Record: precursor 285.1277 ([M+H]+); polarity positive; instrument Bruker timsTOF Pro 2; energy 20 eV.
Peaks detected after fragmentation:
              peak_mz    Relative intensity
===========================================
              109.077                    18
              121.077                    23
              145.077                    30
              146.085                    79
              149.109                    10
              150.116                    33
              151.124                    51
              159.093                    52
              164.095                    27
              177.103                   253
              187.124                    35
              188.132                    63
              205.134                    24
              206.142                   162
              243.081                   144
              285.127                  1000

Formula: C13H20N2O3S
Neutral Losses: C3H6 (propene) to 243.081
Rdbe: 5
Groups: amide; sulfone; aniline nitrogen; benzene ring
Smiles: N(C(=O)C(C)S(C)(=O)=O)c1ccccc1NCCC
